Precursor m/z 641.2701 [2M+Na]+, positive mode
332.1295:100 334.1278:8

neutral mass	309.1399
formula	C16H23NO3S
fragments	332.1295 C16H23NNaO3S+
instrument	Bruker timsTOF Pro 2
collision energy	20 eV
ccs	259.6
